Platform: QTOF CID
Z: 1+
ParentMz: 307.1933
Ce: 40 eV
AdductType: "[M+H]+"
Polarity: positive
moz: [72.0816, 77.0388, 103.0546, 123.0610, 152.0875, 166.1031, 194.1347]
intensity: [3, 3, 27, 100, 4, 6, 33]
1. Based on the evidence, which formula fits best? C16H23FN4O
2. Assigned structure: CCCN(CCc1cccc(F)c1)Cc1nc(N(C)C)no1
3. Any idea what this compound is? 5-({[2-(3-fluorophenyl)ethyl](propyl)amino}methyl)-N,N-dimethyl-1,2,4-oxadiazol-3-amine
